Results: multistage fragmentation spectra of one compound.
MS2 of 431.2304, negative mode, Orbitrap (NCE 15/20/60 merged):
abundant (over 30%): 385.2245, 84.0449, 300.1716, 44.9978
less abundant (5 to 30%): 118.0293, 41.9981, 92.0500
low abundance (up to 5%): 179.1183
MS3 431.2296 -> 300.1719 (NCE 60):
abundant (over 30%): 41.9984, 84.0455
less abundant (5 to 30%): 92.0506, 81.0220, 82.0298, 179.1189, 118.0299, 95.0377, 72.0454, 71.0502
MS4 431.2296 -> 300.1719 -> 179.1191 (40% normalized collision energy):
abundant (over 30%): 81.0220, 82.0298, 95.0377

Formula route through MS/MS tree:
C22H31N4O5- -(C5H9NO3)-> C17H22N3O2- -(C7H7NO)-> C10H15N2O-
Adduct	[M+HCOO]-
Formula	C21H30N4O3
Smiles	CN(CC1CCN(C(=O)Nc2ccccc2)CC1)C(=O)CCN1CCCC1=O
